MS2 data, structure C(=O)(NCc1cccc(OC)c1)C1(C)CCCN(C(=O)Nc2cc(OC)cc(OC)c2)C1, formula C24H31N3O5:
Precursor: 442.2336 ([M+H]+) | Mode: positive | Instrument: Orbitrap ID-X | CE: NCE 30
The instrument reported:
289.1558[11.2]
263.1763[25.1]
261.1604[7.6]
180.0659[22.4]
126.0914[2.8]
121.0648[100.0]
98.0964[21.3]
